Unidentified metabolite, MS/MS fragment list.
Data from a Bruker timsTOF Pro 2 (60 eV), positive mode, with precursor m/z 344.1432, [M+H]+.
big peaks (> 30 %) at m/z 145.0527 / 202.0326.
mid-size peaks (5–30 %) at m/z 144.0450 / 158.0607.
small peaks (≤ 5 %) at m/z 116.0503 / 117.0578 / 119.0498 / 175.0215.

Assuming [M+H]+, subtracting the adduct gives 344.1432 - 1.0073 = 343.1359 Da for the neutral.
Formula: C18H21N3O2S, +1.4 ppm, RDBE 10 (one of 59 candidates at 10 ppm).
Fragments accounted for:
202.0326 C11H8NOS+, loss of C7H14N2O
119.0498 C8H7O+, loss of C10H15N3OS
Which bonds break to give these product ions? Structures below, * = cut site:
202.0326 *c1cnc(-c2ccc3c(c2)CCO3)s1
119.0498 *c1ccc2c(c1)CCO2
Answer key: 1-[2-(2,3-dihydro-1-benzofuran-5-yl)-1,3-thiazole-5-carbonyl]-4-methyl-1,4-diazepane (C18H21N3O2S); SMILES CN1CCCN(C(=O)c2cnc(-c3ccc4c(c3)CCO4)s2)CC1
